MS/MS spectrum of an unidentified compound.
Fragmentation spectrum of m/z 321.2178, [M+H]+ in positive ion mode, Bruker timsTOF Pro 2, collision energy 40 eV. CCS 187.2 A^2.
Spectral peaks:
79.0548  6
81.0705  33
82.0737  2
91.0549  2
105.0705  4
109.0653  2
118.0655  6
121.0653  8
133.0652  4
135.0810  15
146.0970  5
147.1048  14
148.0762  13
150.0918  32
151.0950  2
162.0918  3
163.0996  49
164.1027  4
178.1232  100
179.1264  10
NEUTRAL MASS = 320.2100
PRECURSOR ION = C18H29N2O3+
FRAGMENTS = 178.1232 C11H16NO+; 163.0996 C10H13NO+; 150.0918 C9H12NO+; 135.0810 C9H11O+; 81.0705 C6H9+
FORMULA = C18H28N2O3
RDBE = 6
GROUPS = amide; alcohol; methoxy; tertiary amine; benzene ring
SMILES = COc1ccc(C(CN(C)C)NC(=O)C2CCC(O)CC2)cc1
NAME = N-[2-(dimethylamino)-1-(4-methoxyphenyl)ethyl]-4-hydroxycyclohexane-1-carboxamide
